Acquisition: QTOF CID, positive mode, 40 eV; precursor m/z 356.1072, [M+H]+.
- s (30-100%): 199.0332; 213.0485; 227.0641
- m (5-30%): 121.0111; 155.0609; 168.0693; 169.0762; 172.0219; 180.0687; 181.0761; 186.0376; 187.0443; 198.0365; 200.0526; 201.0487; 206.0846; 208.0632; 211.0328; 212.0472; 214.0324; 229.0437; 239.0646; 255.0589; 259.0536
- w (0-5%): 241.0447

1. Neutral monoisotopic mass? 355.0991
2. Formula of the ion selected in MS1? C18H18N3O3S+
3. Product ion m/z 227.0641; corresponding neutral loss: C5H7NO3
4. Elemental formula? C18H17N3O3S
5. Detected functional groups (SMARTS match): amide, nitrile, benzene ring, thiophene
6. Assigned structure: CC(=O)N1CC(OCC(=O)Nc2sc(-c3ccccc3)cc2C#N)C1
